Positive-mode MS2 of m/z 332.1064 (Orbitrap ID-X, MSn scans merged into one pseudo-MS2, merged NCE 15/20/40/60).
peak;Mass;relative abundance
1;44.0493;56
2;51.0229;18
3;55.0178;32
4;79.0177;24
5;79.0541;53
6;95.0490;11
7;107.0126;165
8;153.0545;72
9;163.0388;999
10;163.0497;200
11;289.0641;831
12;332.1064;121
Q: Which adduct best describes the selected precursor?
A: [M+H]+
Q: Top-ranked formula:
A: C16H17N3O3S
Q: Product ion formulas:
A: 289.0641 C14H13N2O3S+, 163.0388 C9H7O3+, 107.0126 C6H3O2+, 79.0541 C6H7+, 44.0493 C2H6N+
Q: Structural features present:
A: amide, tertiary amine, benzene ring, thiazole
Q: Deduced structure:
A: CN1CCc2nc(NC(=O)c3ccc4c(c3)OCCO4)sc2C1
